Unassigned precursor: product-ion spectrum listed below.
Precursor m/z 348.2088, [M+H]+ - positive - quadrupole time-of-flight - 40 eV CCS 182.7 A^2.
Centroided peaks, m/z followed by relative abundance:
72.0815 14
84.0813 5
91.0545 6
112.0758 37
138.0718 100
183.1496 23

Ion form [M+H]+; neutral M computed as 348.2088 - 1.0073 = 347.2015.
A 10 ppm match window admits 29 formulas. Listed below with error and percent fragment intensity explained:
C12H26FN9S -0.2 ppm, 100%
C19H26FN3O2 +1.8 ppm, 100%
C11H25N9O4 -4.1 ppm, 100%
C14H24F3N7 -8.7 ppm, 100%
C15H22FN9 +9.5 ppm, 100%
Spectrum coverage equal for C19H26FN3O2 and C11H25N9O4. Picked C19H26FN3O2, +1.8 ppm, RDBE 8.
Consistent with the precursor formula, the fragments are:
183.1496 C10H19N2O+, loss of C9H8FNO
138.0718 C8H9FN+, loss of C11H18N2O2
112.0758 C6H10NO+, loss of C13H17FN2O
91.0545 C7H7+, loss of C12H20FN3O2
72.0815 C4H10N+, loss of C15H17FN2O2
So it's Cc1cccc(NCC(=O)N2CCC(C(=O)N3CCCC3)CC2)c1F, which fits C19H26FN3O2.
